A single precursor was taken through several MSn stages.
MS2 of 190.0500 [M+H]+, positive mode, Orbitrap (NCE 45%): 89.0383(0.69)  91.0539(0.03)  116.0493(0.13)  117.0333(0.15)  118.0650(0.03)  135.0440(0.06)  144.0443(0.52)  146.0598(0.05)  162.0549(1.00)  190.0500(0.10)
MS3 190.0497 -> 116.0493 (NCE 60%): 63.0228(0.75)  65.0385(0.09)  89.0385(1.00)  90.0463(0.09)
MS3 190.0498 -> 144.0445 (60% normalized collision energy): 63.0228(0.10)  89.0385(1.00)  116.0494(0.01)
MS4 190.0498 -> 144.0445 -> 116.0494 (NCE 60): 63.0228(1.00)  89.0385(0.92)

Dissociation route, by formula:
C10H8NO3+ -(C2H2O3)-> C8H6N+
C10H8NO3+ -(CH2O2)-> C9H6NO+ -(CO)-> C8H6N+
formula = C10H7NO3
smiles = O=C(O)c1cc2ccccc2c(=O)[nH]1
